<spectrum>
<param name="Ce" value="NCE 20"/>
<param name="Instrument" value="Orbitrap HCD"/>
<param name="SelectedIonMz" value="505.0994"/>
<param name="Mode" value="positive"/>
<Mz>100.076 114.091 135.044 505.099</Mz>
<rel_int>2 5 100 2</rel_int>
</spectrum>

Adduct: [M+H]+
Neutral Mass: 504.0910
Formula: C23H25IN2O3
Class: Benzoylindoles
Smiles: COc1ccc(C(=O)c2c(C)n(CCN3CCOCC3)c3cc(I)ccc23)cc1
